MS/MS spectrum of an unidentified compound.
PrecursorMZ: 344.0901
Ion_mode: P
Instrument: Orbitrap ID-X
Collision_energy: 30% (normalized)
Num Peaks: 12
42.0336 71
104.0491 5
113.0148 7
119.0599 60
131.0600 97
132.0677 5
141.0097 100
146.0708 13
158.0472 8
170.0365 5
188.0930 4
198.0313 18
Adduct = [M+H]+
Formula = C16H14ClN5O2
Groups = amide, benzene ring, aryl chloride
Smiles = O=C(COc1ccc(Cl)cc1)NCc1nnnn1-c1ccccc1
